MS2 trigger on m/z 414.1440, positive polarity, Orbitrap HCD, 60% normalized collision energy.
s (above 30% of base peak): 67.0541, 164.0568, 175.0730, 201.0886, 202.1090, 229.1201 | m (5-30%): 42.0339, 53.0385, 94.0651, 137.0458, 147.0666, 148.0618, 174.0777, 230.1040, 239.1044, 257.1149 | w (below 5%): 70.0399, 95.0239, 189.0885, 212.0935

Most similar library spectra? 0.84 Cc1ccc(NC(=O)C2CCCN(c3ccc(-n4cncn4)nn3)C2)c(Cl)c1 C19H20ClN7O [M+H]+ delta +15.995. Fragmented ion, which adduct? [M+H]+. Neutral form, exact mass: 413.1367. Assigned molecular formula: C19H20ClN7O2. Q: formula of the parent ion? C19H21ClN7O2+. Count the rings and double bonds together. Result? 13. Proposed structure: c1c(N2CCCC(C(=O)Nc3cc(Cl)ccc3OC)C2)ncnc1-n1cncn1.
